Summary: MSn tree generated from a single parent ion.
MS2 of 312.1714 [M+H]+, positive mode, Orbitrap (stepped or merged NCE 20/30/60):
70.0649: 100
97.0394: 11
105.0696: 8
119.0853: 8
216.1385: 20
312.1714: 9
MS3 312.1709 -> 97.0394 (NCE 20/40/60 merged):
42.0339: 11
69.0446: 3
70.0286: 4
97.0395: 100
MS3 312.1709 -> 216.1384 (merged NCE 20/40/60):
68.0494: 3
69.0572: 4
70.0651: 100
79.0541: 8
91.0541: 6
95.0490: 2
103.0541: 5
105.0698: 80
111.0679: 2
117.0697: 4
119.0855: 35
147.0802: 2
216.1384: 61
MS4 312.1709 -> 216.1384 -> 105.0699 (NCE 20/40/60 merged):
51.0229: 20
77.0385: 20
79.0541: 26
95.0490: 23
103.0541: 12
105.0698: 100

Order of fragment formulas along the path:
C18H22N3O2+ -(C14H17NO)-> C4H5N2O+
C18H22N3O2+ -(C4H4N2O)-> C14H18NO+ -(C6H9NO)-> C8H9+
Question: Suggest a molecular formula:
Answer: C18H21N3O2
Question: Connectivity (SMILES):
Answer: Cc1cccc(CCC(=O)N2CCC(Oc3ncccn3)C2)c1
